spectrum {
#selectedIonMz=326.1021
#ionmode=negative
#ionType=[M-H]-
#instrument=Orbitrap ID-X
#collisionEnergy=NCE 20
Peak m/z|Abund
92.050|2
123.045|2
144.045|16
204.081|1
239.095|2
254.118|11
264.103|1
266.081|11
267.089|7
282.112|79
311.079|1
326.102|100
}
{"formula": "C18H17NO5", "neutral_losses": "CO2 (carbon dioxide) to 282.112", "class": "Phenylpropanoids and polyketides > Cinnamic acids and derivatives > Cinnamic acid amides", "name": "tranilast", "smiles": "COc1ccc(C=CC(=O)Nc2ccccc2C(=O)O)cc1OC"}
